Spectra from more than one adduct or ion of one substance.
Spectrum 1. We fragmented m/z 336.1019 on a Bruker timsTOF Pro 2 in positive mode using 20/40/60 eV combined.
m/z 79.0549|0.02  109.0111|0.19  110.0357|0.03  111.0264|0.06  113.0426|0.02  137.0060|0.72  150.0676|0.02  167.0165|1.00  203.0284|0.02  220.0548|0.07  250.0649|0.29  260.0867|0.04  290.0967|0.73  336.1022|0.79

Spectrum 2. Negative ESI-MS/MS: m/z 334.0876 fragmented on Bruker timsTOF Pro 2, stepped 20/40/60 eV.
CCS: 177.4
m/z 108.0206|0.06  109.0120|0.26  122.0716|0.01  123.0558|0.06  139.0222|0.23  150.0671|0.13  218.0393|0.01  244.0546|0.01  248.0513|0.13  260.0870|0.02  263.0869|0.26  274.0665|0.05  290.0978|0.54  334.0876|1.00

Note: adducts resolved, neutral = 335.0946 from 336.1019 as [M+H]+, 335.0949 from 334.0876 as [M-H]-.
Formula	C15H17N3O4S
Fragments	from the [M+H]+ precursor, 290.0967 C14H16N3O2S+; 250.0649 C11H12N3O2S+; 167.0165 C8H7O2S+; 137.0060 C7H5OS+; 109.0111 C6H5S+
Smiles	CC(C)(C(=O)O)n1cc(NC(=O)c2cc3c(s2)CCOC3)cn1
